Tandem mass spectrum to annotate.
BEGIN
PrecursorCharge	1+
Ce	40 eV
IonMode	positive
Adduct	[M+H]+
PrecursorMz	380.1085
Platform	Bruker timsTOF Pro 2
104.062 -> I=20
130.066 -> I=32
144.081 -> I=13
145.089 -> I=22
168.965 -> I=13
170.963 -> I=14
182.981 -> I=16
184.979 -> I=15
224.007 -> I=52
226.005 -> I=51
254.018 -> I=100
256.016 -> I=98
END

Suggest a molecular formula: C16H22BrN5O. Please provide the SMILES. CCCCn1nnnc1CN1CCOC(c2ccc(Br)cc2)C1.
